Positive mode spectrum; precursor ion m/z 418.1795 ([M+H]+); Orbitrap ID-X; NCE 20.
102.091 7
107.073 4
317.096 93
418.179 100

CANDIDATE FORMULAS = C21H27N3O4S (0.0 ppm), C23H28ClNO4 (+3.7 ppm), C18H25F6NO3 (-3.9 ppm), C21H30ClF2NOS (+4.2 ppm); 66 CHNOPSFCl formulas within 5 ppm
FORMULA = C21H27N3O4S
FRAGMENTS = 317.096 C16H17N2O3S+, 107.073 C7H9N+, 102.091 C5H12NO+
SMILES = CC1CN(CCNC(=O)c2cccc(S(=O)(=O)N(C)c3ccccc3)c2)CCO1
